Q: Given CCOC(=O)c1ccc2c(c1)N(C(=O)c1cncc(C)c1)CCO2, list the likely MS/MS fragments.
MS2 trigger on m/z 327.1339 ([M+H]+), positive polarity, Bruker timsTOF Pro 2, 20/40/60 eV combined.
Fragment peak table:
92.0502 35 C6H6N+; 120.0449 41 C7H6NO+; 133.0528 3 C8H7NO+; 253.0975 5 C15H13N2O2+; 281.0928 100 C16H13N2O3+; 327.1347 23 C18H19N2O4+
Ion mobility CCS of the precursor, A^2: 178.5
